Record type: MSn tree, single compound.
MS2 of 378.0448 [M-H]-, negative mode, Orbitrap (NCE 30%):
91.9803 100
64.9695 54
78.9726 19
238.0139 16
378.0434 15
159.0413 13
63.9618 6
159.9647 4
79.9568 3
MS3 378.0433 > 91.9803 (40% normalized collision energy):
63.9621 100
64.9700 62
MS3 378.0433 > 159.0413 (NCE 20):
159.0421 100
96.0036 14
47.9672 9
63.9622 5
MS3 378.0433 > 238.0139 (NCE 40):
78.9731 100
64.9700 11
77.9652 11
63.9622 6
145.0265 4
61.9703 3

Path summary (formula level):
C15H15F3NO3S2- -(C14H13F3OS)-> CH2NO2S-
C15H15F3NO3S2- -(C4H9FO2S)-> C11H6F2NOS-
{"formula": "C15H16F3NO3S2", "smiles": "COC(CNS(=O)(=O)Cc1ccc(C(F)(F)F)cc1)c1ccsc1"}
